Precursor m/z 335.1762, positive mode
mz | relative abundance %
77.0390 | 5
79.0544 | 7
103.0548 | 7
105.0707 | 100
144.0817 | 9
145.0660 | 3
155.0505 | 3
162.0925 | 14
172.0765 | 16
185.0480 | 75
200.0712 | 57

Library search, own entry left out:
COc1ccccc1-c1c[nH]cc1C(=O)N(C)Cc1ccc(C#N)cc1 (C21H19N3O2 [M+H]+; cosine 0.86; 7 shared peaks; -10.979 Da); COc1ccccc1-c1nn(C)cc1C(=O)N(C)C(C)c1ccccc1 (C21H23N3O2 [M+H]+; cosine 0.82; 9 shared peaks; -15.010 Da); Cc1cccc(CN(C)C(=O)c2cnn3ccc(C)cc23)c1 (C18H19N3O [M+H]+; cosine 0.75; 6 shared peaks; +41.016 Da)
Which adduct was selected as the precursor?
[M+H]+
Which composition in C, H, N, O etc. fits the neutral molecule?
C21H22N2O2
Identify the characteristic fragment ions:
77.0390 = phenyl
Top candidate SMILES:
c1(OC)ccccc1-c1c[nH]cc1C(=O)N(C)CCc1ccccc1
Compound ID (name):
4-(2-methoxyphenyl)-N-methyl-N-(2-phenylethyl)-1H-pyrrole-3-carboxamide
MS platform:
Bruker timsTOF Pro 2
Energy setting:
40 eV
Collision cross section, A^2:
177.5
